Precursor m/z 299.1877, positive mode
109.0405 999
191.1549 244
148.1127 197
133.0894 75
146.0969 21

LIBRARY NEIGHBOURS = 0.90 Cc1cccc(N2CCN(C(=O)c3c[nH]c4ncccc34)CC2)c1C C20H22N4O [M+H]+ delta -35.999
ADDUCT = [M+H-H2O]+
CANDIDATE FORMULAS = C15H29N2O3P (-1.9 ppm), C17H24N4O2 (+3.4 ppm), C12H25ClN8 (+6.1 ppm), C14H25F5N2 (-8.9 ppm), C22H24N2 (-9.4 ppm); 19 CHNOPSFCl formulas within 10 ppm
FORMULA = C17H24N4O2
SMILES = Cc1cccc2[nH]c(CNC(=O)N3CCCC3C(C)(C)O)nc12
INSTRUMENT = Bruker timsTOF Pro 2
COLLISION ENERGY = 40 eV
CCS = 177.0
